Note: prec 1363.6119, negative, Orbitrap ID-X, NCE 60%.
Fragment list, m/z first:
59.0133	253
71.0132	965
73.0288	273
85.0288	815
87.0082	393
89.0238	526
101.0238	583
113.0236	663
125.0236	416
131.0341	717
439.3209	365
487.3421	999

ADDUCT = [M+HCOO]-
FORMULA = C63H98O29
SMILES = C1(O)CC2(C)C(CCC3(C)C2CC=C2C4CC(C)(C)CCC4(C(=O)OC4OCC(O)C(OC5OCC(O)C(O)C5O)C4OC4OC(C)C(O)C(O)C4O)C=CC23C)C(C)(C)C1OC1OC(CO)C(O)C(O)C1OC1OCC(OC(=O)CC(C)(O)CC(=O)O)C(O)C1O
NAME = Tubeimoside 1
